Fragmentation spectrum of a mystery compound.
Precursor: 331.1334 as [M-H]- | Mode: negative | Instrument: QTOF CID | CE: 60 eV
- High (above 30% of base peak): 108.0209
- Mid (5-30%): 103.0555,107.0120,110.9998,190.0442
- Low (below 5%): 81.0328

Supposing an [M-H]- ion, M works out to 331.1334 + 1.0073 = 332.1407 Da.
Formula: C17H21ClN4O, +0.9 ppm, RDBE 9 (one of 60 candidates at 10 ppm).
So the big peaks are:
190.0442 C11H9ClN-, loss of C6H11N3O
110.9998 C6H4Cl-, loss of C11H16N4O
108.0209 C4H2N3O-, loss of C13H18ClN
103.0555 C8H7-, loss of C9H13ClN4O
81.0328 C5H5O-, loss of C12H15ClN4
Identified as CCn1cc(NC(=O)N2CCC(c3ccc(Cl)cc3)CC2)cn1 (molecular formula C17H21ClN4O).
